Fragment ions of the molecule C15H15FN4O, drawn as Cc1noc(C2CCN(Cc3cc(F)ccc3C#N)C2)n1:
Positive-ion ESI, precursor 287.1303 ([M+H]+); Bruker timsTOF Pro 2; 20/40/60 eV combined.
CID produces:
> 30 % at m/z 134.040 [C8H5FN+],287.131 [C15H16FN4O+].
5–30 % at m/z 83.026,107.030 [C7H4F+],125.071 [C6H9N2O+],136.056 [C8H7FN+],203.098 [C12H12FN2+],231.093 [C13H12FN2O+].
≤ 5 % at m/z 68.050 [C4H6N+],69.034,163.067 [C9H8FN2+],175.069 [C10H8FN2+],186.071 [C12H9FN+],189.083 [C11H10FN2+],201.083 [C12H10FN2+],229.078 [C13H10FN2O+].
Collision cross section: 165.2
